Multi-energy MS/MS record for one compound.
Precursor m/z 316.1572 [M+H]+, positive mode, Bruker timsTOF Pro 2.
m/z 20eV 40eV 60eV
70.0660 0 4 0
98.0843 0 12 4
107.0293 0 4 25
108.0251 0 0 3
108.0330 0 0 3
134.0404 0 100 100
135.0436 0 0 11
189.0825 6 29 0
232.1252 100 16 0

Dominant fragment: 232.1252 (C13H15FN3+) at low energy, 134.0404 (C8H5FN+) at high energy.
- Top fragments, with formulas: 232.1252 C13H15FN3+; 189.0825 C11H10FN2+; 134.0404 C8H5FN+; 107.0293 C7H4F+; 98.0843 C5H10N2+
- Composition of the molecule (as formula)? C16H18FN5O
- Putative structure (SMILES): n1c(C)noc1C1CN(Cc2ccc(F)c(C#N)c2)CCN1C
- Give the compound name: 2-fluoro-5-{[4-methyl-3-(3-methyl-1,2,4-oxadiazol-5-yl)piperazin-1-yl]methyl}benzonitrile
